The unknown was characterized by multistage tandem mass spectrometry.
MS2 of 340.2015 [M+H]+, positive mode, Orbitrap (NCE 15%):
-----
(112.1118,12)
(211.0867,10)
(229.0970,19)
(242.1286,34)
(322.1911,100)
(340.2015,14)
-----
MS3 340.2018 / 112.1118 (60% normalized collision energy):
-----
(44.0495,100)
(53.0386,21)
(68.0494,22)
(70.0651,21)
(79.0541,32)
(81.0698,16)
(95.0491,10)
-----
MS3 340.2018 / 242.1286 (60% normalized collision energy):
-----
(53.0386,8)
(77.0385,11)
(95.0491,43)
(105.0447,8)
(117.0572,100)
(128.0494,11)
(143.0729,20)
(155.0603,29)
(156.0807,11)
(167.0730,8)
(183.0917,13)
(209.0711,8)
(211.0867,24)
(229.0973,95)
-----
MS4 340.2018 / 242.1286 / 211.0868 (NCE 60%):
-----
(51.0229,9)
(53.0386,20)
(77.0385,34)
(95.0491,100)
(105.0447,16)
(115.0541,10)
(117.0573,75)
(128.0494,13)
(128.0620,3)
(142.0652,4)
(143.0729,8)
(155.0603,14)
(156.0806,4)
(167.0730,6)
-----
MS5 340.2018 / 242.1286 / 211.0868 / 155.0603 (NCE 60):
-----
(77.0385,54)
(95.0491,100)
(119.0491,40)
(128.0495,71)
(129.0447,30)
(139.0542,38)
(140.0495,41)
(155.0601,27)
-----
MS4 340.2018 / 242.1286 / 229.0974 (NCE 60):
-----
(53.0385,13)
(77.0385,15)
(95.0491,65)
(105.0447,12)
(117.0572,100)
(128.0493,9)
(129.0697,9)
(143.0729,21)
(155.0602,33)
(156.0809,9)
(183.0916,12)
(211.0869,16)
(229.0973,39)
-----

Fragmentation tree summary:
C20H26N3O2+, minus C13H12N2O2 gives C7H14N+
C20H26N3O2+, minus C6H10O gives C14H16N3O+, minus CH5N gives C13H11N2O+, minus C3H4O gives C10H7N2+
Formula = C20H25N3O2
Smiles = CN(CC1(O)CCCC1)C(=O)c1nn(-c2ccccc2)c2c1CCC2
